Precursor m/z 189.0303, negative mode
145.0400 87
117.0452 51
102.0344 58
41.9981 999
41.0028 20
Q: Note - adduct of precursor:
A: [M-H]-
Q: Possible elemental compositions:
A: C7H8F2N2S (-0.3 ppm), C9H6N2O3 (-1.4 ppm), C5H10F3O2P (+2.8 ppm); 4 CHNOPSFCl formulas within 5 ppm
Q: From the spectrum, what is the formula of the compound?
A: C9H6N2O3
Q: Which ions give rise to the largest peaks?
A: 145.0400 C8H5N2O-; 117.0452 C7H5N2-; 41.9981 CNO-
Q: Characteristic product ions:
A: 41.9981 = cyanate
Q: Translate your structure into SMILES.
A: O=C(O)c1n[nH]c(=O)c2ccccc12
Q: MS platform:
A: Orbitrap ID-X
Q: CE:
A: NCE 60%
